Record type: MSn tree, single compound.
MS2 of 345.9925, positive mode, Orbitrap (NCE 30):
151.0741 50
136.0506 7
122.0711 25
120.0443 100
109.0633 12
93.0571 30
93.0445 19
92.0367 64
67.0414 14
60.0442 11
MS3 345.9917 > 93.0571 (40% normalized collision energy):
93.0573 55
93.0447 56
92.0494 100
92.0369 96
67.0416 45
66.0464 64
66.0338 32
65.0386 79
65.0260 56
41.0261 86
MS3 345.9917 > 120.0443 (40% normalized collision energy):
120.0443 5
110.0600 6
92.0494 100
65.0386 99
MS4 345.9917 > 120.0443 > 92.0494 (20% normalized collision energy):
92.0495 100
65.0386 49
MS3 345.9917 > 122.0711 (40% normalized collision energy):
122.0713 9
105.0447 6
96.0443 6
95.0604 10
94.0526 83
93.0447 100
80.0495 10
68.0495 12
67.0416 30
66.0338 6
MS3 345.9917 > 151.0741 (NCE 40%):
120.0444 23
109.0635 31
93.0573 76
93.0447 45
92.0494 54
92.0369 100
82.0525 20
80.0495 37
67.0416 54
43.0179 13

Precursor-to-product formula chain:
C13H11Cl3N3O2+ -(C7H3Cl3O2)-> C6H8N3+
C13H11Cl3N3O2+ -(C6H2Cl3O)-> C7H9N3O+
{"adduct": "[M+H]+", "formula": "C13H10Cl3N3O2", "smiles": "O=C(COc1c(Cl)cc(Cl)cc1Cl)NN=Cc1ccc[nH]1"}
